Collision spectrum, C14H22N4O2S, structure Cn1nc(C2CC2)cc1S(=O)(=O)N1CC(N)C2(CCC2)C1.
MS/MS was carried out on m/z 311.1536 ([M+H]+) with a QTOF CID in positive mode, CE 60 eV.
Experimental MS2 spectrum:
	MZ 80.050 INT 100 C5H6N+
	MZ 121.077 INT 24 C7H9N2+
	MZ 93.058 INT 19 C6H7N+
	MZ 81.058 INT 18 C5H7N+
	MZ 79.055 INT 14 C6H7+
	MZ 94.065 INT 11 C6H8N+
	MZ 133.078 INT 9
	MZ 105.047 INT 9 C3H9N2S+
